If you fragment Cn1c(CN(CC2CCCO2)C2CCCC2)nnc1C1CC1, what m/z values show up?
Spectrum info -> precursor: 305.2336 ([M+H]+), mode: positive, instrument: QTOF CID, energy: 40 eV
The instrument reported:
```
• (182.154, 100%) C11H20NO+
• (114.092, 55%) C6H12NO+
• (70.066, 13%) C4H8N+
• (83.050, 3%) C5H7O+
• (85.065, 3%) C5H9O+
```
